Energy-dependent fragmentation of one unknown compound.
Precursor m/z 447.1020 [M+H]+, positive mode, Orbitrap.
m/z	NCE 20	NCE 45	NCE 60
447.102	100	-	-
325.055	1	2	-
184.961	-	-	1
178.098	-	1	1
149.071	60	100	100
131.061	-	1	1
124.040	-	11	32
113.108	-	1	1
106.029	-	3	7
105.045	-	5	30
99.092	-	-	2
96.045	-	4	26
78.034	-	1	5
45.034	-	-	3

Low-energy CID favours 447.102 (C20H24BrN4O3+), whereas high-energy CID favours 149.071 (C8H9N2O+).
Which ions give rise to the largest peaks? 149.071 C8H9N2O+; 124.040 C6H6NO2+; 105.045 C6H5N2+; 96.045 C5H6NO+
Which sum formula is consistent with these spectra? C20H23BrN4O3
What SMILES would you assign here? O=C(NCCN1CCN(C(=O)COc2ccc(Br)cc2)CC1)c1ccccn1
